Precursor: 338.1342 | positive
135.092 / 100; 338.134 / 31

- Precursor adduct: [M+H]+
- Empirical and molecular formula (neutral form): C16H20FN3O2S
- Predicted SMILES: Cc1c(F)cccc1S(=O)(=O)N(C)Cc1cn2c(n1)CCCC2
- Which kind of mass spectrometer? Bruker timsTOF Pro 2
- Which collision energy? 20 eV
- Collision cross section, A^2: 177.2
